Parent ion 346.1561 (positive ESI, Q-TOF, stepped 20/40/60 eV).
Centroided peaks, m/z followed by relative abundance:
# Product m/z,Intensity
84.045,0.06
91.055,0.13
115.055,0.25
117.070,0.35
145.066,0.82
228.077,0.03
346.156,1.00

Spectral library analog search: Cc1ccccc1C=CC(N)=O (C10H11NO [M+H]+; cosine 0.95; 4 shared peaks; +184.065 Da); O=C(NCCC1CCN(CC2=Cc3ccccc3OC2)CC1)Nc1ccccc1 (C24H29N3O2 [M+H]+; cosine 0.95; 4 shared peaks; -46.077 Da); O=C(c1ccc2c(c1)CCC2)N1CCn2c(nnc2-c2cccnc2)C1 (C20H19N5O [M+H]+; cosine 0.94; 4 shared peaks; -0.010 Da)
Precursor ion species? [M+H]+
What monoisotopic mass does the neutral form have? 345.1477
Which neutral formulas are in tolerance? C14H19N9S (+1.2 ppm), C20H24ClNO2 (-2.1 ppm), C21H19N3O2 (+3.2 ppm); 58 CHNOPSFCl formulas within 10 ppm
Which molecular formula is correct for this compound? C21H19N3O2
What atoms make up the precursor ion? C21H20N3O2+
Any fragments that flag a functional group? 91.055 = benzyl/tropylium
2D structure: Cc1cc(=O)[nH]c(-c2cccc(NC(=O)c3ccc4c(c3)CCC4)c2)n1
